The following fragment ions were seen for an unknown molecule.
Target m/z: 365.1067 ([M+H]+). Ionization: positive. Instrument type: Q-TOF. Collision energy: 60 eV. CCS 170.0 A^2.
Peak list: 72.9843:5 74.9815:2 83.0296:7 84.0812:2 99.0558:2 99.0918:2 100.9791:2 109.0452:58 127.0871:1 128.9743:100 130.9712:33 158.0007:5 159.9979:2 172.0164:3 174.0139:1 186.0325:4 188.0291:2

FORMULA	C18H18ClFN2O3
SMILES	O=C(Cc1cccc(F)c1)N1CCCN(C(=O)c2ccc(Cl)o2)CC1
